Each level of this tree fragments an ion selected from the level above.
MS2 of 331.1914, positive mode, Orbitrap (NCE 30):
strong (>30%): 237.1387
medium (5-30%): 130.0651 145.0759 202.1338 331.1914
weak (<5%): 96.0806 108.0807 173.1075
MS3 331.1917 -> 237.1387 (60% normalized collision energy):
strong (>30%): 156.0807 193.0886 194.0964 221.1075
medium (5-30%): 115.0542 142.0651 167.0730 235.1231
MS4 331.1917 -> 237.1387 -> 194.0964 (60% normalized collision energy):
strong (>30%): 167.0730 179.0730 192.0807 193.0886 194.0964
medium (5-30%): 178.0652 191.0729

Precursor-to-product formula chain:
C21H23N4+ -(C5H6N2)-> C16H17N2+ -(C2H5N)-> C14H12N+
- Adduct: [M+H]+
- Neutral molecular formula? C21H22N4
- SMILES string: c1ccc(N2CC3CCN(Cc4ccnc5ccccc45)C3C2)nc1
- Common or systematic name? 4-{[5-(pyridin-2-yl)-octahydropyrrolo[2,3-c]pyrrol-1-yl]methyl}quinoline
